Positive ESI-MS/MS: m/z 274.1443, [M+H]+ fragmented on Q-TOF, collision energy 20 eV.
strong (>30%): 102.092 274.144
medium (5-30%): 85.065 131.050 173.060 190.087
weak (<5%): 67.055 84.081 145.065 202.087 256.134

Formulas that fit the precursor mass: C7H21FN5O3P (+1.5 ppm), C16H19NO3 (+1.9 ppm), C13H20FNO4 (-2.2 ppm), C10H21F2NO5 (-6.4 ppm); 13 CHNOPSFCl formulas within 10 ppm
From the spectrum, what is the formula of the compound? C16H19NO3
Major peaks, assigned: 256.134 C16H18NO2+; 202.087 C12H12NO2+; 190.087 C11H12NO2+; 173.060 C11H9O2+; 131.050 C9H7O+; 102.092 C5H12NO+; 85.065 C5H9O+; 84.081 C5H10N+
Groups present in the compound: amide, benzene ring, furan
Putative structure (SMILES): O=C(CCc1cc2ccccc2o1)NCC1CCCO1
